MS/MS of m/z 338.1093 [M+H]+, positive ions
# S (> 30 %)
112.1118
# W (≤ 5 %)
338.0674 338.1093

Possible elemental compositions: C16H20ClN3OS (+1.4 ppm), C8H15F4N5O5 (+3.2 ppm), C14H11N9O2 (-4.6 ppm); 36 CHNOPSFCl formulas within 5 ppm. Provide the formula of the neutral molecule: C16H20ClN3OS. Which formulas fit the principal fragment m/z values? 112.1118 C7H14N+. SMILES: CC1CCN(Cc2nnc(SCc3ccc(Cl)cc3)o2)CC1. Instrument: Orbitrap ID-X. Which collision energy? NCE 20%.
